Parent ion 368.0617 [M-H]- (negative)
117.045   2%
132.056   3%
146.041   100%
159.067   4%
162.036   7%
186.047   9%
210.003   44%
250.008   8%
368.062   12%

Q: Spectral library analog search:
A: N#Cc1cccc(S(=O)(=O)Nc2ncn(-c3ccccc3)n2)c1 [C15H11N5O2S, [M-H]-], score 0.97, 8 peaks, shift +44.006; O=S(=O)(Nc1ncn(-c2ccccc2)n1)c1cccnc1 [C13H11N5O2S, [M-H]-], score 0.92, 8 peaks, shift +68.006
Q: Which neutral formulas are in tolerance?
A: C17H12FN5O2S (-1.6 ppm), C11H20ClN5O3S2 (-1.7 ppm), C13H20FNO6S2 (-7.1 ppm); 139 CHNOPSFCl formulas within 10 ppm
Q: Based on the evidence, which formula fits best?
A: C17H12FN5O2S
Q: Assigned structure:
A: c1c(S(=O)(=O)Nc2ncn(-c3ccccc3)n2)cnc2ccc(F)cc12
Q: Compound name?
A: 6-fluoro-N-(1-phenyl-1H-1,2,4-triazol-3-yl)quinoline-3-sulfonamide
Q: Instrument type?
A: Bruker timsTOF Pro 2
Q: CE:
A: 40 eV
Q: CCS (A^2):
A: 194.4
